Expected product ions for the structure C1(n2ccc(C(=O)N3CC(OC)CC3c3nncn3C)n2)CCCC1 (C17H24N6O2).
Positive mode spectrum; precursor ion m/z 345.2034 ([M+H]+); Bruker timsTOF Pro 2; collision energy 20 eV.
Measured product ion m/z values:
**DOMINANT (30-100%)** 345.2036 [C17H25N6O2+] 262.1554 [C14H20N3O2+] 163.0875 [C9H11N2O+]
**INTERMEDIATE (5-30%)** 246.1358
**MINOR (0-5%)** 230.1294 [C13H16N3O+]
CCS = 187.3
